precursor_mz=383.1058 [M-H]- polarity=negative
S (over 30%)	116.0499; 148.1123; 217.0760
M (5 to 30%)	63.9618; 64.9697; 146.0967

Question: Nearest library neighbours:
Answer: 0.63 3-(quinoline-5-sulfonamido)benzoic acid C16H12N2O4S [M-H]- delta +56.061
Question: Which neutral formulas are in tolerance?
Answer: C20H20N2O4S (-3.4 ppm), C8H17F5N8O2S (+4.0 ppm), C12H21FN4O7S (+4.1 ppm); 79 CHNOPSFCl formulas within 5 ppm
Question: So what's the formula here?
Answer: C20H20N2O4S
Question: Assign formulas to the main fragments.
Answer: 148.1123 C10H14N-; 116.0499 C8H6N-; 64.9697 HO2S-
Question: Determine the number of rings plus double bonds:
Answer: 12
Question: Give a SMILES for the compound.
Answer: CCCCN(c1ccccc1C(=O)O)S(=O)(=O)c1cccc2cccnc12
Question: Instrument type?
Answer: Orbitrap ID-X
Question: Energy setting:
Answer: NCE 60
